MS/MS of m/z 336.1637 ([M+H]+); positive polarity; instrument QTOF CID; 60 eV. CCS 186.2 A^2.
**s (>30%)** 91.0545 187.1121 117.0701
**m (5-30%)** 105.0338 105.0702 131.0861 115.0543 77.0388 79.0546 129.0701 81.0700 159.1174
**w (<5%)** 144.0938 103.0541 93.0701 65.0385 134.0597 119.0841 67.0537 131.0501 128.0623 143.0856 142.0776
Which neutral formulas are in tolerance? C12H24F3NO6 (+2.5 ppm), C18H25NO3S (+2.7 ppm), C15H24ClF2N3O (-3.5 ppm); 34 CHNOPSFCl formulas within 10 ppm. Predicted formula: C18H25NO3S. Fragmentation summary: 187.1121 C13H15O+; 131.0861 C10H11+; 117.0701 C9H9+; 115.0543 C9H7+; 105.0702 C8H9+; 105.0338 C7H5O+; 91.0545 C7H7+; 77.0388 C6H5+. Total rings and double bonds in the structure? 7. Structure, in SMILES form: CS(=O)(=O)C1CCN(C(=O)c2ccc(C3CCCCC3)cc2)C1. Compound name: 1-(4-cyclohexylbenzoyl)-3-methanesulfonylpyrrolidine.
